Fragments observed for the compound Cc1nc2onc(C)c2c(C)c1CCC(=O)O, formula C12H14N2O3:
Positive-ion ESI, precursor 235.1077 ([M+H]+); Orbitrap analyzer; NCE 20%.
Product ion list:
175.087	36	C10H11N2O+
190.086	36
208.097	94
235.108	999	C12H15N2O3+
